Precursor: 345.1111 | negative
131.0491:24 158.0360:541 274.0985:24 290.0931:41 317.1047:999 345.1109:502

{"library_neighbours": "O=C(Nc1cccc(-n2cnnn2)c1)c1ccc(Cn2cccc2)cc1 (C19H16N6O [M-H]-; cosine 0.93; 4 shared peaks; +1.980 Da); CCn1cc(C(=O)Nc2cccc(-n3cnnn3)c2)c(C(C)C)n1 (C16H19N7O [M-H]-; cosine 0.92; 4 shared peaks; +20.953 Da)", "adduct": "[M-H]-", "neutral_mass": "346.1178", "formula": "C18H14N6O2", "smiles": "Cc1nc(-c2ccco2)ccc1C(=O)Nc1cccc(-n2cnnn2)c1", "instrument": "Bruker timsTOF Pro 2", "collision_energy": "20 eV", "ccs": "186.8"}
